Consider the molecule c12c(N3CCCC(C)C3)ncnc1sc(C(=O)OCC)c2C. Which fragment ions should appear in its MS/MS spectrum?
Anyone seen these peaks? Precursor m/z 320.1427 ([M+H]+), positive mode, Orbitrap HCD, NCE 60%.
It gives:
55.0542: 33 "C4H7+", 83.0854: 6 "C6H11+", 98.0963: 7 "C6H12N+", 142.0431: 2, 195.0221: 7 "C8H7N2O2S+", 210.0332: 40, 222.0333: 33 "C9H8N3O2S+", 292.1115: 100 "C14H18N3O2S+"
